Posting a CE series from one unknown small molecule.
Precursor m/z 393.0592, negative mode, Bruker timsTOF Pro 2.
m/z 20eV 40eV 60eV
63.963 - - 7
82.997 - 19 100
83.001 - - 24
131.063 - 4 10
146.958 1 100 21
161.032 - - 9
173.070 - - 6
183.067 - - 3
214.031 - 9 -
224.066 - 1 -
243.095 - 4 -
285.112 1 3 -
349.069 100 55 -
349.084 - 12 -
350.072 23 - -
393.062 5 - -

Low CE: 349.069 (C16H17N2O3S2-) most intense. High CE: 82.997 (C4H3S-) most intense.
Which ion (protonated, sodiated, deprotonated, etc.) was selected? [M-H]-
Fragmentation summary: 349.069 C16H17N2O3S2-; 146.958 C4H3O2S2-; 82.997 C4H3S-
Candidate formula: C17H18N2O5S2
Predicted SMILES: Cc1cccc(C(=O)N2CCCC2)c1NS(=O)(=O)c1csc(C(=O)O)c1
What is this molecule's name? 4-{[2-methyl-6-(pyrrolidine-1-carbonyl)phenyl]sulfamoyl}thiophene-2-carboxylic acid
